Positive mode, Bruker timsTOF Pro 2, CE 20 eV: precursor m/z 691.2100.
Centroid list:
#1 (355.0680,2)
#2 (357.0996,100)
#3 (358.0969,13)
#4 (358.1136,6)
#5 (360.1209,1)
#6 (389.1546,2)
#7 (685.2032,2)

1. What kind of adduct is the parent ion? [2M+Na]+
2. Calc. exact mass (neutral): 334.1100
3. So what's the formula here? C15H18N4O3S
